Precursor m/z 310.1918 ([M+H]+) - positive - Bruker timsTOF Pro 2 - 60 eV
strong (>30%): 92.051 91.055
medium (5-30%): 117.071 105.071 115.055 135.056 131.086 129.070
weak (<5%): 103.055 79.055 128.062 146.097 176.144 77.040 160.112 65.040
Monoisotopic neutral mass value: 309.1841. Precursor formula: C19H24N3O+. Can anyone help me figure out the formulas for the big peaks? 135.056 C7H7N2O+, 131.086 C10H11+, 129.070 C10H9+, 117.071 C9H9+, 115.055 C9H7+, 105.071 C8H9+, 92.051 C6H6N+, 91.055 C7H7+. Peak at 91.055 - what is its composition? C7H7+. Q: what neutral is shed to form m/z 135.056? C12H17N. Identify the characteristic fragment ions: 91.055 = benzyl/tropylium. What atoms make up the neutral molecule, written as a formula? C19H23N3O. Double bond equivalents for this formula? 10. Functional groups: urea, benzene ring, pyridine. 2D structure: O=C(NCc1ccccn1)N1CCCC(c2ccccc2)CC1. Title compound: 4-phenyl-N-[(pyridin-2-yl)methyl]azepane-1-carboxamide.
